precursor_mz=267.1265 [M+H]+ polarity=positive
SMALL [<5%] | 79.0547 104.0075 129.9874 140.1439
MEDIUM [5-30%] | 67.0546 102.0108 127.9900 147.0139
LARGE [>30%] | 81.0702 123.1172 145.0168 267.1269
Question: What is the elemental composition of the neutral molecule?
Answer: C14H19ClN2O
Question: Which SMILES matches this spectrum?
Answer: CC(NC(=O)c1cc(Cl)c[nH]1)C1CC2CCC1C2
Question: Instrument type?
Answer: Bruker timsTOF Pro 2
Question: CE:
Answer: 20 eV
Question: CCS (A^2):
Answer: 166.1
